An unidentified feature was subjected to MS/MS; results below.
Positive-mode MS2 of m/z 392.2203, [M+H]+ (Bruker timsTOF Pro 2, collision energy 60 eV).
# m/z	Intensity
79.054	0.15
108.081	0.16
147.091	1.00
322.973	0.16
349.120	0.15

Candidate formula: C21H25N7O
Assigned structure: CCC1CN(c2ccccc2)CCN1C(=O)NCc1cccnc1-n1cncn1
